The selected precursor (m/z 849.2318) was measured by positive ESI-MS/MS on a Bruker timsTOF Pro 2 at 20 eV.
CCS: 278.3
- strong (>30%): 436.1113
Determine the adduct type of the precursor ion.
[2M+Na]+
What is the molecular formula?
C19H14F3N7O
Annotated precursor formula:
C38H28F6N14NaO2+
